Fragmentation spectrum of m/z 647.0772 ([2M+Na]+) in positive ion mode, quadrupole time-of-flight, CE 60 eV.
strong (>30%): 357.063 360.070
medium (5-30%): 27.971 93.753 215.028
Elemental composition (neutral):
C12H13ClN4O2S
